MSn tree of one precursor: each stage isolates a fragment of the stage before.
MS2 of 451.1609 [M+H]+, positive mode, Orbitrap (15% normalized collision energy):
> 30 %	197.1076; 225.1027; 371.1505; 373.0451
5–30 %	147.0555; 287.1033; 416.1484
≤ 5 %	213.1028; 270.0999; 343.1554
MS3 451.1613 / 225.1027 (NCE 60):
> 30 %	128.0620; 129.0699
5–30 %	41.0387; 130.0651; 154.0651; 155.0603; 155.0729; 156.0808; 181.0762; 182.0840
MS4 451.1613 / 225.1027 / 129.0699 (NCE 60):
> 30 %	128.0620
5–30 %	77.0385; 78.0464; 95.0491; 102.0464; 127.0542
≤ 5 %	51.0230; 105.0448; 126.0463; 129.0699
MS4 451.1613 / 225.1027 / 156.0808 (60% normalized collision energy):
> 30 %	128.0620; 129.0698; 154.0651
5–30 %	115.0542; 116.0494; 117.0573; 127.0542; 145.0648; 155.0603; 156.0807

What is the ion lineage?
C23H23N4O6+, minus C9H10N2O5 gives C14H13N2O+, minus C3H3NO gives C11H10N+
Question: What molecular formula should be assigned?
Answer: C23H22N4O6
Question: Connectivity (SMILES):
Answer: CC1(C)C(=O)N2c3ccccc3C(O)(CC(C(=O)O)n3cnc4ccccc4c3=O)C2N1O
